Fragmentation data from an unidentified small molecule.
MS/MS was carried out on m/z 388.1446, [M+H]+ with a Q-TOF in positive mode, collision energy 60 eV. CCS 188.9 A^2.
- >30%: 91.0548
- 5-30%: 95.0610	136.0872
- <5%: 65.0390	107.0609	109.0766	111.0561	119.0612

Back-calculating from [M+H]+, 388.1446 - 1.0073 yields a neutral mass of 387.1373 Da.
Accurate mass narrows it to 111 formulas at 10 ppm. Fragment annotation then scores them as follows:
C26H17N3O +0.4 ppm, 100%
C18H18F5N3O +0.8 ppm, 100%
C16H15F2N9O +1.4 ppm, 100%
C13H16F3N9O2 -1.5 ppm, 100%
C18H21N5O3S +2.1 ppm, 100%
Fragment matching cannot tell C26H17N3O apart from C18H21N5O3S; the correct formula is C18H21N5O3S (+2.1 ppm, RDBE 11).
Product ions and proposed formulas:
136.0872 C7H10N3+, loss of C11H12N2O3S
107.0609 C6H7N2+, loss of C12H15N3O3S
95.0610 C5H7N2+, loss of C13H15N3O3S
91.0548 C7H7+, loss of C11H15N5O3S; benzyl/tropylium
Compound: Cn1cc(C2OCCC2NS(=O)(=O)c2cnn(Cc3ccccc3)c2)cn1; Formula: C18H21N5O3S
